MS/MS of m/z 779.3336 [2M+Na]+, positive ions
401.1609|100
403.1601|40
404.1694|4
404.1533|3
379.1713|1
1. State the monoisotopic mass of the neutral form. 378.1710
2. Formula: C20H27ClN2O3
3. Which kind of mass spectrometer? Bruker timsTOF Pro 2
4. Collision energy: 20 eV
5. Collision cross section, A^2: 275.5
